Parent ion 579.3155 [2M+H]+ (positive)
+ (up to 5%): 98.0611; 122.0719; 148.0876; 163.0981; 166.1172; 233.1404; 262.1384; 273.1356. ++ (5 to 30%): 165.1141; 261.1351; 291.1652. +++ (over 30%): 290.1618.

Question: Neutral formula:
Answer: C14H19N5O2
Question: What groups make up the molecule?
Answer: amide, lactam, piperazine, pyrimidine
Question: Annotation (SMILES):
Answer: O=C1CCC(C(=O)N2CCN(c3ncccn3)CC2)CN1
Question: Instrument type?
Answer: Bruker timsTOF Pro 2
Question: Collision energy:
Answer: stepped 20/40/60 eV
Question: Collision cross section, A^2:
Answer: 232.9
